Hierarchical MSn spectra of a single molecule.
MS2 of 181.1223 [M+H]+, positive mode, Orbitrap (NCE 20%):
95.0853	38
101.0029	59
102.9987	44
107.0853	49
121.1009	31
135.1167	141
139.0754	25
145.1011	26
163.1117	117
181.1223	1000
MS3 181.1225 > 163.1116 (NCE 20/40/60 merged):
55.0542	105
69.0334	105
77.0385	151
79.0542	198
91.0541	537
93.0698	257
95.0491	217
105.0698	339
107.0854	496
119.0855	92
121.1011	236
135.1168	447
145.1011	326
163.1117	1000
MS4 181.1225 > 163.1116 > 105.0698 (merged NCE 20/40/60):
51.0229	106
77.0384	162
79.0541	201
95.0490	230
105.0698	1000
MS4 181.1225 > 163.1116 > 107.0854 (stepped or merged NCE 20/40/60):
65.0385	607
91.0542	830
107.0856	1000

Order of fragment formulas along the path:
C11H17O2+ -(H2O)-> C11H15O+ -(C3H6O)-> C8H9+
C11H17O2+ -(H2O)-> C11H15O+ -(C3H4O)-> C8H11+
So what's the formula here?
C11H16O2
Please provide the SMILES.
CC1(C)CCCC2(C)OC(=O)C=C12
Proposed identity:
Dihydroactinidiolide
In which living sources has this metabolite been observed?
Nicotiana tabacum, Vitis vinifera and 4 more
